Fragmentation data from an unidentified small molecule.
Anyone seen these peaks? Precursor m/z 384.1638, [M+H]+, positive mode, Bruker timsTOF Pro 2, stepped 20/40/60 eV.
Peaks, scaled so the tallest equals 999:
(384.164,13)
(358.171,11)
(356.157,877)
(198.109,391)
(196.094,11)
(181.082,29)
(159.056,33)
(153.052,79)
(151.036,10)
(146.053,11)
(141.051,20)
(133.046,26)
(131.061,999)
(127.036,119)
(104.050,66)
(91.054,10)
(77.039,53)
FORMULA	C20H19F2N5O
GROUPS	amide; benzene ring; piperidine; aryl fluoride
SMILES	O=C(Cc1ccc(-n2cnnn2)cc1)N1CCC(c2cccc(F)c2F)CC1
